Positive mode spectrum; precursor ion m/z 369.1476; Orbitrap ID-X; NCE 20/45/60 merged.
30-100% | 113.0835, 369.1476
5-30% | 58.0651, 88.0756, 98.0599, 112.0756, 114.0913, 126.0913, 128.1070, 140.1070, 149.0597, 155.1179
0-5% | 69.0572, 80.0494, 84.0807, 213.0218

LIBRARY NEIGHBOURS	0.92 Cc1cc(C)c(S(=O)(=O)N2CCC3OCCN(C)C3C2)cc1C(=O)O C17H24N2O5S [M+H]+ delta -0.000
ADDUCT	[M+H]+
NEUTRAL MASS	368.1406
FORMULA	C17H24N2O5S
GROUPS	carboxylic acid, tertiary amine, sulfonamide, benzene ring, piperidine, morpholine
SMILES	O=S(=O)(c1cc(C)c(C)c(C(=O)O)c1)N1CCC2OCCN(C)C2C1
NAME	2,3-dimethyl-5-({4-methyl-octahydro-2H-pyrido[4,3-b][1,4]oxazin-6-yl}sulfonyl)benzoic acid
